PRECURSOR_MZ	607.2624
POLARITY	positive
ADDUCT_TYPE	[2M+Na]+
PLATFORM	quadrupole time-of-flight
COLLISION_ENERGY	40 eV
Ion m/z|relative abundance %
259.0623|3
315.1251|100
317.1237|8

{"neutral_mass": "292.1358", "formula": "C14H20N4OS", "smiles": "Cc1csc(CNC(=O)c2cc(C)n(C(C)(C)C)n2)n1"}
